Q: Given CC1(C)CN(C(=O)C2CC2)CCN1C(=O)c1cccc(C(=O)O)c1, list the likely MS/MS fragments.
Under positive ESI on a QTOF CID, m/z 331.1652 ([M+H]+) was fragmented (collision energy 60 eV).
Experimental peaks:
93.034  34 [C6H5O+], 121.029  549 [C7H5O2+], 149.025  999 [C8H5O3+], 166.124  28 [C10H16NO+], 192.066  151 [C10H10NO3+]
Collision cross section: 186.1
